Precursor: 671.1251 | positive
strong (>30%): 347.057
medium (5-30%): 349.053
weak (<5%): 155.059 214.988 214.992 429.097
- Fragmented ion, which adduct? [2M+Na]+
- What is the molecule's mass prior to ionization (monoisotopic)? 324.0681
- Molecular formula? C16H12N4O2S
- Resolved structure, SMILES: Cc1ccc(-c2noc(Cn3cnc4sccc4c3=O)n2)cc1
- Instrument: Bruker timsTOF Pro 2
- CE: 20/40/60 eV combined
- Collision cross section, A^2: 235.2
